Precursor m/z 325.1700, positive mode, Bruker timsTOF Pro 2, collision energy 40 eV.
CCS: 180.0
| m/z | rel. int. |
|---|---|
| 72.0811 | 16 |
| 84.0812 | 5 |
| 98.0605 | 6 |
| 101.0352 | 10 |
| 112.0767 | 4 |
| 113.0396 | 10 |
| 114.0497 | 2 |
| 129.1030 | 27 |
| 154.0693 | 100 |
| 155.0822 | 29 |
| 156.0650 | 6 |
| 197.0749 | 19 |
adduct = [M+H]+
formula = C15H24N4O2S
smiles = C1CCN(C(=O)CNC(=O)NCc2nc(C(C)(C)C)cs2)C1
